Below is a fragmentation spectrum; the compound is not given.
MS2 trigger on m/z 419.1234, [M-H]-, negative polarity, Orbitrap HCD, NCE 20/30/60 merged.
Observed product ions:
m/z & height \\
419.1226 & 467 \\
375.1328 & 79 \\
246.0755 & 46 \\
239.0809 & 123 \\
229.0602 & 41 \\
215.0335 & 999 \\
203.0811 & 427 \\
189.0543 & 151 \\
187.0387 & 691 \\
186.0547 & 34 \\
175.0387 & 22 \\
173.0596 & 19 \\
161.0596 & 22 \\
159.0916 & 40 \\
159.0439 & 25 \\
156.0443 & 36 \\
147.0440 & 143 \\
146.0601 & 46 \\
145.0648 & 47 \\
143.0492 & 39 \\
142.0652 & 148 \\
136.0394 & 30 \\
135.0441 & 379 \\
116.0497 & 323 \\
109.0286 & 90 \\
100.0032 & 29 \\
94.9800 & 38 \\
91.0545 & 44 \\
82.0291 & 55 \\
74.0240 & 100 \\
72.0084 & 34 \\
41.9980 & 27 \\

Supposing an [M-H]- ion, M works out to 419.1234 + 1.0073 = 420.1307 Da.
Mass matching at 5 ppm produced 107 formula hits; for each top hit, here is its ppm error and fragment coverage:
C12H22ClN10O3P +1.0 ppm, 98%
C17H21N6O5P -1.0 ppm, 98%
C23H20N2O6 -3.5 ppm, 99%
Taking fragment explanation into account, C23H20N2O6 ranks highest (-3.5 ppm; RDBE 15).
The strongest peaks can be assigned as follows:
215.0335 C12H7O4-, loss of C11H12N2O2
203.0811 C11H11N2O2-, loss of C12H8O4
187.0387 C11H7O3-, loss of C12H12N2O3
135.0441 C8H7O2-, loss of C15H12N2O4
116.0497 C8H6N-, loss of C15H13NO6
Bond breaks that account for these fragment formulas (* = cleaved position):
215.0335 *C(=O)Cc1c(C)c2ccc(O)cc2oc1=O
203.0811 *NC(Cc1c[nH]c2ccccc12)C(=O)O
187.0387 *Cc1c(C)c2ccc(O)cc2oc1=O
116.0497 *c1c[nH]c2ccccc12
Chemical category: Organic acids and derivatives / Carboxylic acids and derivatives
Confirmed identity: EiM07-20340, C23H20N2O6, Cc1c(CC(=O)NC(Cc2c[nH]c3ccccc23)C(=O)O)c(=O)oc2cc(O)ccc12
